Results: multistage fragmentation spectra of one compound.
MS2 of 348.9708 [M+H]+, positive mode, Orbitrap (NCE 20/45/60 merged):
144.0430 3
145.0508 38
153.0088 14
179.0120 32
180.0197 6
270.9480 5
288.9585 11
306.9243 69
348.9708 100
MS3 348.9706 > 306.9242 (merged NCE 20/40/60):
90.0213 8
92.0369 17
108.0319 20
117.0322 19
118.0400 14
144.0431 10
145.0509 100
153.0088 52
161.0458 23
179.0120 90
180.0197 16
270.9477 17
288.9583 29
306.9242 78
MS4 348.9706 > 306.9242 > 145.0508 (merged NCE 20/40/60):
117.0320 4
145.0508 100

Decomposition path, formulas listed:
C10H11ClIN4+ -(C3H6)-> C7H5ClIN4+ -(ClI)-> C7H5N4+
From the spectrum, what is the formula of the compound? C10H10ClIN4. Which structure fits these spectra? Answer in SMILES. CC(C)n1cc(-c2ccnc(Cl)n2)c(I)n1.
